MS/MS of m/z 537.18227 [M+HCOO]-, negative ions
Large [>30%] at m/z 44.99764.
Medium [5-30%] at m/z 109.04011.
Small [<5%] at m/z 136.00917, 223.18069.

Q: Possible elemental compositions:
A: C12H30F5N8O3PS (+4.3 ppm), C16H34FN4O8PS (+4.4 ppm), C23H32N4O4S2 (-4.9 ppm); 164 CHNOPSFCl formulas within 5 ppm
Q: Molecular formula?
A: C23H32N4O4S2
Q: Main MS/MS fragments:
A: 223.18069 C13H23N2O-; 109.04011 C5H5N2O-
Q: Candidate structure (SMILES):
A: Cc1sc(-c2noc(C3CC3)n2)cc1S(=O)(=O)N1CCC(C(=O)NC2CCC(C)CC2)CC1
Q: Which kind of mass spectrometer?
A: Orbitrap ID-X
Q: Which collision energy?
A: NCE 60%
